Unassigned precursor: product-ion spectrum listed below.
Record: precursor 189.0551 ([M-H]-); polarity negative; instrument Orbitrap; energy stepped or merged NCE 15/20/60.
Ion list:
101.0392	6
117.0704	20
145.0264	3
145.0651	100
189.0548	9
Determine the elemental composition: C11H10O3. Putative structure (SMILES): CCc1c(C(=O)O)oc2ccccc12.
